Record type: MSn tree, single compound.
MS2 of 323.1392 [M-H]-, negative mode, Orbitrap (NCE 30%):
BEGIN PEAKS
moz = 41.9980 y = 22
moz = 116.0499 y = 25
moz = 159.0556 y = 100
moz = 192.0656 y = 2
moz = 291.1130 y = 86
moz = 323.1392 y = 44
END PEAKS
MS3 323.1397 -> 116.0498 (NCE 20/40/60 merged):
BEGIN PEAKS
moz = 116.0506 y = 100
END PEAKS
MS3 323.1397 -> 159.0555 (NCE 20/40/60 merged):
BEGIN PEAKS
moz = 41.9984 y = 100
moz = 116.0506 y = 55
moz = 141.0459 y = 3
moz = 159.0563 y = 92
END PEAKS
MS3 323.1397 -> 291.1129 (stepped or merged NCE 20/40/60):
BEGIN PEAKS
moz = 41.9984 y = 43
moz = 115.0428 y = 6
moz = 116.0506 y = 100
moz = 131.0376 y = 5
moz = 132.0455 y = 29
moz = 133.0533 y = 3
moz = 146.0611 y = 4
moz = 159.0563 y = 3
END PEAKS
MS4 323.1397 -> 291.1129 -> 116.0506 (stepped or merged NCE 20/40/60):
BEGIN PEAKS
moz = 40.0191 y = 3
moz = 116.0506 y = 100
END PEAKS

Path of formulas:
C19H19N2O3- -(C11H13NO3)-> C8H6N-
C19H19N2O3- -(C10H12O2)-> C9H7N2O-
C19H19N2O3- -(CH4O)-> C18H15N2O2- -(C10H9NO2)-> C8H6N-
What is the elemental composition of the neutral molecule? C19H20N2O3
Structural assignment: COc1cccc(C(CNC(=O)c2cc3ccccc3[nH]2)OC)c1
